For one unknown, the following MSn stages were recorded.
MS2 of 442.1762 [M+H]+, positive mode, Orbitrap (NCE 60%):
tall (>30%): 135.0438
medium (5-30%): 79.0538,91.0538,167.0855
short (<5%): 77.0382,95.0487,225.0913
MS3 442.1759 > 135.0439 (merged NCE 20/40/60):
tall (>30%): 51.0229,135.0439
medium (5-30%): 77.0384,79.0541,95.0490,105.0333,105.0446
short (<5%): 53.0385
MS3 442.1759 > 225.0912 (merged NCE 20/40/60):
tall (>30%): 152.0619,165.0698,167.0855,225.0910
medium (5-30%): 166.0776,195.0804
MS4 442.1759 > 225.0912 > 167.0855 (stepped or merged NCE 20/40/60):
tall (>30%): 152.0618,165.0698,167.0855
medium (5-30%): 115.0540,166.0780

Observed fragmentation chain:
C26H24N3O4+ -(C18H17N3O2)-> C8H7O2+
What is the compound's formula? C26H23N3O4. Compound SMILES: O=C(NCc1ccc2c(c1)OCO2)c1cn(Cc2ccccc2)nc1OCc1ccccc1.
